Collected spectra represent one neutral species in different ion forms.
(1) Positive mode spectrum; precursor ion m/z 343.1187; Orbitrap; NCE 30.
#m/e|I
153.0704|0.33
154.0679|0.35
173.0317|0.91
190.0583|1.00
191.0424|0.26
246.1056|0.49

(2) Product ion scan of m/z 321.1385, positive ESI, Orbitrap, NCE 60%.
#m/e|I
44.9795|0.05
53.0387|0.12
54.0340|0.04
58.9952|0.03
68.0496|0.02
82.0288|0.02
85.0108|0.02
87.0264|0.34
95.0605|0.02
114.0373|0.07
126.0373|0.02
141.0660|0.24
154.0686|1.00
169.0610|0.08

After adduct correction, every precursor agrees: 320.1295 from 343.1187 as [M+Na]+; 320.1312 from 321.1385 as [M+H]+.
Formula: C15H20N4O2S
Fragments: from the [M+Na]+ precursor, 190.0583 C7H9N3NaO2+, 173.0317 C7H6N2NaO2+, 154.0679 C8H12NS+
Smiles: Cc1nc(C(=O)NC(C)(C)c2nc(C)c(C)s2)c(=O)[nH]c1C
